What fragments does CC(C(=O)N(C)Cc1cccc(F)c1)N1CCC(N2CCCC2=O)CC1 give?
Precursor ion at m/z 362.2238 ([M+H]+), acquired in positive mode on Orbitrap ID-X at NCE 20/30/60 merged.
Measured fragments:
56.049 ... 22 "C3H6N+"; 57.070 ... 23 "C4H9+"; 58.065 ... 135 "C3H8N+"; 110.096 ... 145 "C7H12N+"; 121.028 ... 59; 121.065 ... 62 "C8H9O+"; 124.076 ... 177 "C7H10NO+"; 129.070 ... 26; 138.091 ... 376 "C8H12NO+"; 149.059 ... 184; 152.107 ... 242 "C9H14NO+"; 195.149 ... 999 "C11H19N2O+"; 202.122 ... 51 "C13H16NO+"; 362.223 ... 210 "C20H29FN3O2+"
